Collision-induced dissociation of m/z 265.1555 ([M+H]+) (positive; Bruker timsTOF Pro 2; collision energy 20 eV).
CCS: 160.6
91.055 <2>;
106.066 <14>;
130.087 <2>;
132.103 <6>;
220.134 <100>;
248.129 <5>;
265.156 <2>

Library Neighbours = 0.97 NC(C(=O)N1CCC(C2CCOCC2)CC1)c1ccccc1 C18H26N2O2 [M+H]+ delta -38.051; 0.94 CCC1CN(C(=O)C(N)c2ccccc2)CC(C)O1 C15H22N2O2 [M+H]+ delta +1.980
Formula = C14H20N2O3
Fragments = 248.129 C14H18NO3+; 220.134 C13H18NO2+; 132.103 C6H14NO2+; 106.066 C7H8N+
Neutral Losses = H3N (ammonia) to 248.129; CH3NO (formamide (or NH3 + CO)) to 220.134
Rdbe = 6
Smiles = COCC1CN(C(=O)C(N)c2ccccc2)CCO1
Name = 2-amino-1-[2-(methoxymethyl)morpholin-4-yl]-2-phenylethan-1-one
